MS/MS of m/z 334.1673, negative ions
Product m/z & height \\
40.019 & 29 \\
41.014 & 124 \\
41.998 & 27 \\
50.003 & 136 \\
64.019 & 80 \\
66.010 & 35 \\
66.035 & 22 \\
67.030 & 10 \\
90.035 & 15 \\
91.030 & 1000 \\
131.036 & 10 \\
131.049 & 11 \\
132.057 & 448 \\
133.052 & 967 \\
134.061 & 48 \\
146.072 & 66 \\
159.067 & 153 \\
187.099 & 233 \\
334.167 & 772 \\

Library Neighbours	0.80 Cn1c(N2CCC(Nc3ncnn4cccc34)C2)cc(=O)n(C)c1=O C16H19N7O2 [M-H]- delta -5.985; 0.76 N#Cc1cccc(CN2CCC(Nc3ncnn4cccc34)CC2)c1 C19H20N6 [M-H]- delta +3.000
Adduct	[M-H]-
Neutral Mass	335.1746
Formula	C19H21N5O
Fragments	187.099 C10H11N4-; 159.067 C8H7N4-; 146.072 C8H8N3-; 134.061 C8H8NO-; 133.052 C6H5N4-; 132.057 C7H6N3-; 64.019 C4H2N-; 50.003 C3N-
Smiles	Cc1ccc(C(=O)N2CCC(Nc3ncnn4cccc34)CC2)cc1
Name	1-(4-methylbenzoyl)-N-{pyrrolo[2,1-f][1,2,4]triazin-4-yl}piperidin-4-amine
Instrument	Orbitrap ID-X, MSn scans merged into one pseudo-MS2
Collision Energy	stepped or merged NCE 20/40/45/60
